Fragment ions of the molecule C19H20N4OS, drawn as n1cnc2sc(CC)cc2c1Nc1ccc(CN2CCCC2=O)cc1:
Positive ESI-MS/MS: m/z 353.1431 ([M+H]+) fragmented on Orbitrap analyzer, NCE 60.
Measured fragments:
106.0647/100 = C7H8N+, 268.0904/22 = C15H14N3S+, 70.0647/10 = C4H8N+, 98.0596/9 = C5H8NO+, 241.0793/4, 163.0321/3 = C8H7N2S+, 69.0331/3 = C4H5O+, 253.0669/2
